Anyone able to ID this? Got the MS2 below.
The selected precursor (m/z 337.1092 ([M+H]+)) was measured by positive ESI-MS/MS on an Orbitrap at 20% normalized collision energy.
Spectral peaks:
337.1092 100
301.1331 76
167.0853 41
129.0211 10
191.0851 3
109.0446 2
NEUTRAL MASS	336.1029
PRECURSOR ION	C20H18ClN2O+
FRAGMENTS	301.1331 C20H17N2O+, 167.0853 C13H11+, 129.0211 C5H6ClN2+
NEUTRAL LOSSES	ClH (hydrogen chloride) to 301.1331
FORMULA	C20H17ClN2O
RDBE	13
GROUPS	amide, benzene ring, pyridine, aryl chloride
SMILES	O=C(CC(c1ccccc1)c1ccccc1)Nc1cccnc1Cl
